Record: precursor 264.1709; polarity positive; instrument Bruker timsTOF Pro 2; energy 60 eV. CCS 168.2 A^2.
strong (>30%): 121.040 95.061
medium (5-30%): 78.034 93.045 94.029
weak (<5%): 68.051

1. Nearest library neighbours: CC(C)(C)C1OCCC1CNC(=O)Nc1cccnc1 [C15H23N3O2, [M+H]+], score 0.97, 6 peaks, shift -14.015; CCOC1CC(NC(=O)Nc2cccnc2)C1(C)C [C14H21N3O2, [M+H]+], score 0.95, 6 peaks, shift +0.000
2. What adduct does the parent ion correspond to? [M+H]+
3. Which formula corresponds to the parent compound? C14H21N3O2
4. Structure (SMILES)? CC(C)C1OCCC1CNC(=O)Nc1cccnc1
